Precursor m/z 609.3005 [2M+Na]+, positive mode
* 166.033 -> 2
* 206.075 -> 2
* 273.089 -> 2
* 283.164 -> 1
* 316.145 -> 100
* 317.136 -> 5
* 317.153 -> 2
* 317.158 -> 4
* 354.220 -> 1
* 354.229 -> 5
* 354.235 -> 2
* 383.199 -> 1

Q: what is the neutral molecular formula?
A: C15H23N3OS
Q: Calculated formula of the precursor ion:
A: C30H46N6NaO2S2+
Q: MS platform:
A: Bruker timsTOF Pro 2
Q: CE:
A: 20/40/60 eV combined
Q: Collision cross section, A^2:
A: 250.8
